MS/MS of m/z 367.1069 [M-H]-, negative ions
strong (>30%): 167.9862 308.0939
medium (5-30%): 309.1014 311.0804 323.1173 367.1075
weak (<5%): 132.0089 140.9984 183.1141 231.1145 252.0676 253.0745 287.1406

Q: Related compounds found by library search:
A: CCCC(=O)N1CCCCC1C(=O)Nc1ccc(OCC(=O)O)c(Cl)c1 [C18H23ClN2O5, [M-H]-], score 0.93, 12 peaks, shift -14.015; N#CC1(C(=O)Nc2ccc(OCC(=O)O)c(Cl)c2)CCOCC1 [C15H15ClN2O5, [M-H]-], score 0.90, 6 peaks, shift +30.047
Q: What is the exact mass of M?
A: 368.1139
Q: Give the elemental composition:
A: C17H21ClN2O5
Q: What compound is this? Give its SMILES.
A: CCC(=O)N1CCCCC1C(=O)Nc1ccc(OCC(=O)O)c(Cl)c1
Q: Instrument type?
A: Bruker timsTOF Pro 2
Q: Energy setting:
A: 20/40/60 eV combined
Q: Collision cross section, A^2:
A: 191.1
